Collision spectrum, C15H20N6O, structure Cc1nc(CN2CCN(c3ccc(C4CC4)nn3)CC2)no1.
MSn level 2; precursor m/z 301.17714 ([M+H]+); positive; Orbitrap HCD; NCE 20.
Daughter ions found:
TALL (>30%): 162.10256 / 217.14498 / 301.17750. MEDIUM (5-30%): 136.08687 / 188.11827. SHORT (<5%): 82.06495 / 160.08693.
